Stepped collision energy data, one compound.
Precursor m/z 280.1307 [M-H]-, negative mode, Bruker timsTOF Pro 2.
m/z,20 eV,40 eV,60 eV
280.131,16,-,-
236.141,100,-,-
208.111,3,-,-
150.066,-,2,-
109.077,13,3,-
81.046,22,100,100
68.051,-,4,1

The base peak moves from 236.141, C12H18N3O2-, at the lowest energy to 81.046, C4H5N2-, at the highest.
Formula: C13H19N3O4
Smiles: CCn1nc(C)cc1C(=O)N1CCOCC1CC(=O)O
